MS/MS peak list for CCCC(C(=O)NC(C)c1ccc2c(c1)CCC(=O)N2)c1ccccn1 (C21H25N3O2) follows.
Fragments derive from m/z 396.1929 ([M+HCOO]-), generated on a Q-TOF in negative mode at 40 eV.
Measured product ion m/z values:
m/z intensité
134.0955 0.051
170.0628 0.055
172.0773 1.000
Collision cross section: 201.2
